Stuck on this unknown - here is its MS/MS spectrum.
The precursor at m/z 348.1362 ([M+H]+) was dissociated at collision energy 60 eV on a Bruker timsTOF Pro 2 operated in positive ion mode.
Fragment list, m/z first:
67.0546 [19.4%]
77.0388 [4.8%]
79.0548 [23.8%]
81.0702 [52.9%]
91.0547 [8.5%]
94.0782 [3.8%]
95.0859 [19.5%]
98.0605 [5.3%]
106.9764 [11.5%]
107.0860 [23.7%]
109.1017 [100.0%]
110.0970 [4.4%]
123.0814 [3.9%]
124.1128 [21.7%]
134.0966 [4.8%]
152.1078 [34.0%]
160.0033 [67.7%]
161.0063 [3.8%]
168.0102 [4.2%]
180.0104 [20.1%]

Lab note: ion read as [M+H]+, so M = 348.1362 - 1.0073 = 347.1289 Da.
Taking C15H20F3N3OS from the 73 candidates at 10 ppm (+2.9 ppm error, RDBE 6).
Key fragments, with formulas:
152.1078 C9H14NO+, loss of C6H7F3N2S
109.1017 C8H13+, loss of C7H8F3N3OS
107.0860 C8H11+, loss of C7H10F3N3OS
81.0702 C6H9+, loss of C9H12F3N3OS
79.0548 C6H7+, loss of C9H14F3N3OS
Here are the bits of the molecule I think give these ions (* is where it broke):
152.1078 *C(=O)N1CCC2CCCCC21
109.1017 *CCC1CCCCC1*
107.0860 *CCC1CCCCC1*
81.0702 *C1CCCCC1*
So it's O=C(NCCc1nc(C(F)(F)F)cs1)N1CCC2CCCCC21, which fits C15H20F3N3OS.
